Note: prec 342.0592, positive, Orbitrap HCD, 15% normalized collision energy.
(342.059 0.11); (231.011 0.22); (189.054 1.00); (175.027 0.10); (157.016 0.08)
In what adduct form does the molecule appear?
[M+H]+
Formulas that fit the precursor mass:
C13H13ClFN5OS (+1.7 ppm), C13H7N7O5 (+3.1 ppm), C11H18ClFN3O2PS (-3.1 ppm), C11H9F2N7O2S (+3.7 ppm), C15H13F2NO4S (-4.1 ppm); 50 CHNOPSFCl formulas within 5 ppm
What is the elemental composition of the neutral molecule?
C13H13ClFN5OS
Composition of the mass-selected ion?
C13H14ClFN5OS+
Fragment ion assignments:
231.011 C7H8ClN4OS+, 189.054 C6H10ClN4O+, 157.016 C6H6ClN2O+
SMILES:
c1cc(F)ccc1NC(=S)NNC(=O)c1nn(C)c(C)c1Cl
